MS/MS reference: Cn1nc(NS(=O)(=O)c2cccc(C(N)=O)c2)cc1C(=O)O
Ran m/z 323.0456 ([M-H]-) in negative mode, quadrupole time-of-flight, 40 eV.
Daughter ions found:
Peak	m/z	интенсивность	отнесение
1	96.0559	1000	C4H6N3-
2	120.0450	836	C7H6NO-
3	200.0703	758
4	184.0070	730	C7H6NO3S-
5	236.0495	717	C10H10N3O2S-
6	141.0008	698	C6H5O2S-
7	157.0643	670
8	221.0262	538
9	160.0182	536	C4H6N3O2S-
10	279.0554	463	C11H11N4O3S-
11	199.0628	330
12	81.0325	329
13	263.0236	324	C10H7N4O3S-
14	224.0134	244
15	220.0196	176	C9H6N3O2S-
16	139.9939	130	C4H2N3OS-
